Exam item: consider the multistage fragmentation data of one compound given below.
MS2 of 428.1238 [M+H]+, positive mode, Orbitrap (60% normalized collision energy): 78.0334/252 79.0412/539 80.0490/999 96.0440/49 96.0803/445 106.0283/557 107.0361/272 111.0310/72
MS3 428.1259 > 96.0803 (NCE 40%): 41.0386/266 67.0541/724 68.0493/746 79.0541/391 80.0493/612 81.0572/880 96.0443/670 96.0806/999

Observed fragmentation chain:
C19H21F3N3O3S+ -(C13H11F3N2O3S)-> C6H10N+
1. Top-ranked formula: C19H20F3N3O3S
2. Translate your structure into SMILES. O=C(c1ccncc1)N1CCC(CNS(=O)(=O)c2ccc(C(F)(F)F)cc2)CC1
